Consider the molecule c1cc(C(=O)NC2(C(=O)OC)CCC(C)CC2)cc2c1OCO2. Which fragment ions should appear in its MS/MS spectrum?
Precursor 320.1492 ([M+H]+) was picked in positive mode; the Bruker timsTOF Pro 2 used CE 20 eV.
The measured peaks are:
INTENSE (30-100%): 149.024 [C8H5O3+]
MODERATE (5-30%): 260.128 [C15H18NO3+] 288.125 [C16H18NO4+]
FAINT (0-5%): 320.150 [C17H22NO5+]
Ion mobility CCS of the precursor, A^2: 173.9
